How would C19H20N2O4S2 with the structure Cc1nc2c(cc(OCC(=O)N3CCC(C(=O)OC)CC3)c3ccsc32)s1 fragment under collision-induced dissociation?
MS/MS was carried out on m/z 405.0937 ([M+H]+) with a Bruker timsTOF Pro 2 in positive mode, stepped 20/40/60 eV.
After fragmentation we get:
- S (>30%): 220.997 [C10H7NOS2+]	234.004 [C11H8NOS2+]	405.094 [C19H21N2O4S2+]
- M (5-30%): 82.065 [C5H8N+]	112.076 [C6H10NO+]	142.087 [C7H12NO2+]	144.102 [C7H14NO2+]	151.975	156.102 [C8H14NO2+]	219.989 [C10H6NOS2+]	222.995	261.999 [C12H8NO2S2+]
Collision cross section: 191.9
